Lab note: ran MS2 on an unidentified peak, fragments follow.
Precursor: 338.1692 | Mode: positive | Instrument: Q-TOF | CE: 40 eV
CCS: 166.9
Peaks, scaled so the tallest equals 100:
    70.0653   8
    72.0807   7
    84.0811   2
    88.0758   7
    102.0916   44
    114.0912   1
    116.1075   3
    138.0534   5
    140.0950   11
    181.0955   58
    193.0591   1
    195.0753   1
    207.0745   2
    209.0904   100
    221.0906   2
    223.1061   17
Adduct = [M+H]+
Formula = C14H22F3N3O3
Groups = lactam, methoxy, tertiary amine, trifluoromethyl
Name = 1-(2-methoxyethyl)-4-[2-oxo-1-(2,2,2-trifluoroethyl)pyrrolidin-3-yl]-1,4-diazepan-2-one
Smiles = COCCN1CCCN(C2CCN(CC(F)(F)F)C2=O)CC1=O
